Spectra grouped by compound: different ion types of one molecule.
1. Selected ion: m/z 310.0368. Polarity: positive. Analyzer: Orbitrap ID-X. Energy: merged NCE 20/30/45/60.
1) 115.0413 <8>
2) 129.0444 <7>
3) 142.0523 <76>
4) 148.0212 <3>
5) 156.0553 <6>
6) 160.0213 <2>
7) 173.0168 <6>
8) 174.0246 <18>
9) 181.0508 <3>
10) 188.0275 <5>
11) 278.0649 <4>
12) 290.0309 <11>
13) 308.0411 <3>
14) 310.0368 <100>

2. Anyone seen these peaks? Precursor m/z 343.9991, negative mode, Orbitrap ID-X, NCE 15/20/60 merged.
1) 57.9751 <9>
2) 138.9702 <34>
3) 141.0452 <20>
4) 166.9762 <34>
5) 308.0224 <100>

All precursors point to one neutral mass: 309.0295 from 310.0368 as [M+H]+; 309.0297 from 343.9991 as [M+Cl]-.
- Which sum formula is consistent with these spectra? C12H6F3N5S
- Major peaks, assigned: from the [M+Cl]- precursor, 308.0224 C12H5F3N5S-
- Structure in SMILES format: FC(F)(F)c1nnc2sc(-c3c[nH]c4ccccc34)nn12
